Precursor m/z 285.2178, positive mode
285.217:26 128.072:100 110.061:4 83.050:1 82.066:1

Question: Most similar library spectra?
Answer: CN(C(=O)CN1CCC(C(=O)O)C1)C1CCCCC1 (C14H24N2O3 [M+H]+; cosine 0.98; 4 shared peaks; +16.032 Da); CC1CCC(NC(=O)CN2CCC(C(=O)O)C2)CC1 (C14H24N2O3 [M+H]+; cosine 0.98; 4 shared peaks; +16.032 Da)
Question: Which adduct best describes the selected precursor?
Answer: [M+H]+
Question: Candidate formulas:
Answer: C15H28N2O3 (+1.9 ppm), C13H25FN6 (-6.9 ppm), C8H25FN8O2 (+7.3 ppm), C15H28F4 (-7.7 ppm)
Question: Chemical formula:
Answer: C15H28N2O3
Question: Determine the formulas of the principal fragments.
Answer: 128.072 C6H10NO2+; 110.061 C6H8NO+
Question: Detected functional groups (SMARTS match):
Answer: carboxylic acid, amide, tertiary amine, pyrrolidine
Question: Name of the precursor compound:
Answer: 1-{[bis(2-methylpropyl)carbamoyl]methyl}pyrrolidine-3-carboxylic acid
Question: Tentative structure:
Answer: CC(C)CN(CC(C)C)C(=O)CN1CCC(C(=O)O)C1
Question: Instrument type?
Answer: Bruker timsTOF Pro 2
Question: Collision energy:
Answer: stepped 20/40/60 eV
Question: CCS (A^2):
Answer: 173.5
